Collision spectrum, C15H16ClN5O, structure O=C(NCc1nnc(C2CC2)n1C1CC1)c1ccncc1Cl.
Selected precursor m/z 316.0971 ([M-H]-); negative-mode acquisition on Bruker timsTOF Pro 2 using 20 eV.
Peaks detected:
111.9953 / 57 = C5H3ClN-, 163.0622 / 6 = C7H7N4O-, 203.0937 / 92 = C10H11N4O-, 316.0979 / 100 = C15H15ClN5O-
Collision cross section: 175.4
